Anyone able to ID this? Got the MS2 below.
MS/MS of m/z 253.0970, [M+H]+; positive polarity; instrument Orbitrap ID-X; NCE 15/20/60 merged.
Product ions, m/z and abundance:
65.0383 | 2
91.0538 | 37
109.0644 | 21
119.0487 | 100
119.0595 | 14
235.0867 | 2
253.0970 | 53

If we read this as [M+H]+, the neutral should be 253.0970 - 1.0073 = 252.0897 Da.
Neutral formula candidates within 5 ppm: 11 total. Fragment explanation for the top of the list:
C15H12N2O2 -0.6 ppm, 100%
C6H14FN6O2P -1.1 ppm, 100%
C7H14ClFN6O -1.8 ppm, 71%
C10H13ClN6 +2.8 ppm, 87%
Fragment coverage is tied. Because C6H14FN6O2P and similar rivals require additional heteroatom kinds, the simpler C15H12N2O2 is chosen (-0.6 ppm; RDBE 11).
Subformula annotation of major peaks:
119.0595 C7H7N2+, loss of C8H6O2
119.0487 C8H7O+, loss of C7H6N2O
91.0538 C7H7+, loss of C8H6N2O2
Pieces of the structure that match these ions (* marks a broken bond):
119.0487 *C(=O)c1ccc(C)cc1
91.0538 *c1ccc(C)cc1
Compound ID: BAMB-4; molecular formula C15H12N2O2; SMILES Cc1ccc(C(=O)Nc2noc3ccccc23)cc1
